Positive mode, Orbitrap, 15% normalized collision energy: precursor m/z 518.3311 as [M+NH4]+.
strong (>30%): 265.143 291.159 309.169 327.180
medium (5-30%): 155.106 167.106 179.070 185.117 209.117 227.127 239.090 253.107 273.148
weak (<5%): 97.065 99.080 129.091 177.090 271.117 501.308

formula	C26H44O9
np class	Polyketides; Linear polyketides; Open-chain polyketides
smiles	C(CCCCCCOC(=O)C=C(C)CC1OCC(CC2OC2C(C)C(C)O)C(O)C1O)CC(=O)O
name	Mupirocin
reported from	Pseudomonas fluorescens
